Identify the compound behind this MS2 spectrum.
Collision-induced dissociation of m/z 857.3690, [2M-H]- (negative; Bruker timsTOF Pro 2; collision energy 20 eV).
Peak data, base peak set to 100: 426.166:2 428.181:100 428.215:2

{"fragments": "428.181 C23H27FN3O2S-", "formula": "C23H28FN3O2S", "smiles": "Cc1cc(NC(=O)c2cccc(F)c2)sc1C(=O)N1CCC(C2CCN(C)CC2)C1"}
